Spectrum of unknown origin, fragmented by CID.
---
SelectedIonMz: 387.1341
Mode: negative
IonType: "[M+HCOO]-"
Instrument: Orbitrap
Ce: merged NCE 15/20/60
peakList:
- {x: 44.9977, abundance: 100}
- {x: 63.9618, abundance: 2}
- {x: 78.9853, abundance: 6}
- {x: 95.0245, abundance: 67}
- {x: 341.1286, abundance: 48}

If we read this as [M+HCOO]-, the neutral should be 387.1341 - 44.9982 = 342.1359 Da.
Formula: C14H22N4O4S, -0.8 ppm, RDBE 6 (one of 33 candidates at 5 ppm).
With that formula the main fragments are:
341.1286 C14H21N4O4S-, loss of formic acid from the adduct (CH2O2)
95.0245 C4H3N2O-, loss of C11H20N2O5S
78.9853 CH3O2S-, loss of C14H20N4O4
Substructure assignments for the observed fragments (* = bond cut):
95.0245 *Oc1ncccn1
78.9853 *S(C)(=O)=O
Formula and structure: C14H22N4O4S; CN(CC(=O)NC1CCC(Oc2ncccn2)CC1)S(C)(=O)=O
